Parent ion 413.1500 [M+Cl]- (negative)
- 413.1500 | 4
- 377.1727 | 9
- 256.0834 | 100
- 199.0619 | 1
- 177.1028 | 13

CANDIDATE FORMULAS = C20H22N6O2 (+0.5 ppm), C13H27F4N4O2P (-0.5 ppm), C17H31FN2O2S2 (-1.3 ppm), C9H25ClF2N10O2 (-3.3 ppm); 40 CHNOPSFCl formulas within 5 ppm
FORMULA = C20H22N6O2
SMILES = c1nccn1-c1cc(CNC(=O)NCC(=O)Nc2c(C)cccc2C)ccn1
INSTRUMENT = Orbitrap ID-X
COLLISION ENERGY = 20% (normalized)
